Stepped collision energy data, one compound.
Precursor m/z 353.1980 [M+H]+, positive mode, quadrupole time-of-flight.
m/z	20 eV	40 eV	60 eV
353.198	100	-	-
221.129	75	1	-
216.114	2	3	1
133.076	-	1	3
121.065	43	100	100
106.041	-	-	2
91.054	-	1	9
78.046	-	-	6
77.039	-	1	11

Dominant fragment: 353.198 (C20H25N4O2+) at low energy, 121.065 (C8H9O+) at high energy.
- Annotated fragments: 221.129 C12H17N2O2+, 121.065 C8H9O+, 77.039 C6H5+
- From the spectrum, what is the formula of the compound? C20H24N4O2
- Structure, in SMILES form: COc1ccc(CNC(=O)NCCCn2c(C)nc3ccccc32)cc1
